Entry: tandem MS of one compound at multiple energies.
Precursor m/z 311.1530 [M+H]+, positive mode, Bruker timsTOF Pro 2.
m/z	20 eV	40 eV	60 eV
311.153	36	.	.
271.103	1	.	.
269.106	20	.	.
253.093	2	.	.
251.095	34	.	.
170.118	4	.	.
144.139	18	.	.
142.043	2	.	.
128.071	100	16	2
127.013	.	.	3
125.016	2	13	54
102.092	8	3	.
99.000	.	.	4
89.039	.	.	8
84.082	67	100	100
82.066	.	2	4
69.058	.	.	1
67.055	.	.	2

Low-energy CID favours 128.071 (C6H10NO2+), whereas high-energy CID favours 84.082 (C5H10N+).
Main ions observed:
269.106 C13H18ClN2O2+; 251.095 C13H16ClN2O+; 144.139 C8H18NO+; 128.071 C6H10NO2+; 125.016 C7H6Cl+; 84.082 C5H10N+
Proposed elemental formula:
C16H23ClN2O2
Best-matching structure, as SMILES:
CC(C)OC1CCCN(C(=O)NCc2ccccc2Cl)C1
